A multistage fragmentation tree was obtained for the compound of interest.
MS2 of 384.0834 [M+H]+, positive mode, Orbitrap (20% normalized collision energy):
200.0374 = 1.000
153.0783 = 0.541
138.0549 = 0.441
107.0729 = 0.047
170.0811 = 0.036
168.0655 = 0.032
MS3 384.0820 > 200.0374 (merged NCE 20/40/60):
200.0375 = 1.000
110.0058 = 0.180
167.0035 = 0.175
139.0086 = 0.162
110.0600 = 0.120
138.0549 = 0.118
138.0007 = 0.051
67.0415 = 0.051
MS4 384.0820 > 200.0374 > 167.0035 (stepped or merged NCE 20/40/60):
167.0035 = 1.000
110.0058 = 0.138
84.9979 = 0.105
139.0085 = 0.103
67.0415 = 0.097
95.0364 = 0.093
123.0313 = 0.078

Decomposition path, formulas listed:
C16H16F2N3O4S+ -(C8H6F2N2O)-> C8H10NO3S+ -(CH5O)-> C7H5NO2S+
FORMULA: C16H15F2N3O4S
SMILES: O(c1ccc2nc([S+]([O-])Cc3nccc(OC)c3OC)[nH]c2c1)C(F)F
NAME: pantoprazole
